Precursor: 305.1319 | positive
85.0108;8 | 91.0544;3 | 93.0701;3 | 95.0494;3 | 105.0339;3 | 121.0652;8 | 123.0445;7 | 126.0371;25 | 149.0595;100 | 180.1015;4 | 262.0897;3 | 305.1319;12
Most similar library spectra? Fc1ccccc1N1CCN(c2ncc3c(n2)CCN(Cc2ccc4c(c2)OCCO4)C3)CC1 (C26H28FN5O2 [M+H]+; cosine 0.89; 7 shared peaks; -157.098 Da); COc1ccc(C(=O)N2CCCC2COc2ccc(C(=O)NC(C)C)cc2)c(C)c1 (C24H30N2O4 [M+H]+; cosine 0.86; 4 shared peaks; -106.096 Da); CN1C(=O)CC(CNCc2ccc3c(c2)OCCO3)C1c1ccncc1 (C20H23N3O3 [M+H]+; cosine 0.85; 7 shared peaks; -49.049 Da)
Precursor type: [M+H]+
Neutral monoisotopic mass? 304.1245
Chemical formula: C16H20N2O2S
Which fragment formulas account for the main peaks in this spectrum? 180.1015 C10H14NO2+, 149.0595 C9H9O2+, 126.0371 C6H8NS+, 123.0445 C7H7O2+, 121.0652 C8H9O+
Write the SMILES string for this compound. c1(CN(C)Cc2ccc3c(c2)OCCO3)sc(C)nc1C
What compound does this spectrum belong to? [(2,3-dihydro-1,4-benzodioxin-6-yl)methyl][(2,4-dimethyl-1,3-thiazol-5-yl)methyl]methylamine
MS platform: Orbitrap ID-X
Energy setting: NCE 15/20/30/60 merged
